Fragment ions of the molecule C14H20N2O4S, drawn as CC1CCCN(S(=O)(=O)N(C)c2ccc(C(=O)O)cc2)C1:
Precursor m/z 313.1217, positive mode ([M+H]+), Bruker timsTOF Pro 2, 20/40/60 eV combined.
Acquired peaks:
+ (<5%) at m/z 78.046 132.045 162.059.
++ (5-30%) at m/z 77.039 79.054 84.081 100.112 104.050 106.065 205.170 249.160 313.122.
+++ (>30%) at m/z 98.097 134.060 150.055 151.063.
